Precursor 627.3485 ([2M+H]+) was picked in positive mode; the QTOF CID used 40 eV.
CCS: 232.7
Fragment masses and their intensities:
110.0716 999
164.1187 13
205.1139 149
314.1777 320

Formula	C17H20FN5
Smiles	c1cc(C#N)cc(CNC(c2nnc3n2CCC3)C(C)C)c1F
